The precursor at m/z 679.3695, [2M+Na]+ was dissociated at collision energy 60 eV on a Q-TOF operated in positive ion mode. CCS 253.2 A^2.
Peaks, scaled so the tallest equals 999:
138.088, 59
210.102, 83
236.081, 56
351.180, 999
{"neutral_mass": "328.1899", "formula": "C18H24N4O2", "smiles": "CC(NC(=O)NC1CCCCC1O)c1ccccc1-n1cccn1"}
